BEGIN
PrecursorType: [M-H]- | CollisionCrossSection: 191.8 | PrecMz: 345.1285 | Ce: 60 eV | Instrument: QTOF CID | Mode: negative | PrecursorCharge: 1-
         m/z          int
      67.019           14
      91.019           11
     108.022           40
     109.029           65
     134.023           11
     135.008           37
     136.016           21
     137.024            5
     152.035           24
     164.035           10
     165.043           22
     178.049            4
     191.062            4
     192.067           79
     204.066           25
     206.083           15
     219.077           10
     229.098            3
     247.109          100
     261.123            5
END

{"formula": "C18H22N2O3S", "name": "2,4-dihydroxy-N-({1-[(thiophen-2-yl)methyl]piperidin-4-yl}methyl)benzamide", "smiles": "O=C(NCC1CCN(Cc2cccs2)CC1)c1ccc(O)cc1O"}
